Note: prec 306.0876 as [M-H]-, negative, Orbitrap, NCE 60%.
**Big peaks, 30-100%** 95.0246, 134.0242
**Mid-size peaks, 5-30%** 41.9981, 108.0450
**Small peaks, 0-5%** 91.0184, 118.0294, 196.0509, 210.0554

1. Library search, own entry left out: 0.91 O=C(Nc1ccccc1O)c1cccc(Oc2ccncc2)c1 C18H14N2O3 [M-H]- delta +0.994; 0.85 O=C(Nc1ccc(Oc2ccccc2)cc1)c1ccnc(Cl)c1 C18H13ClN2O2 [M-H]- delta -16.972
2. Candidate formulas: C12H22ClN3S2 (+1.7 ppm), C17H13N3O3 (-2.7 ppm), C9H15ClFN7O2 (-3.6 ppm); 22 CHNOPSFCl formulas within 5 ppm
3. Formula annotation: C17H13N3O3
4. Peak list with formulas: 134.0242 C7H4NO2-, 108.0450 C6H6NO-, 95.0246 C4H3N2O-, 41.9981 CNO-
5. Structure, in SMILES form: O=C(Nc1ccccc1O)c1cccc(Oc2cnccn2)c1
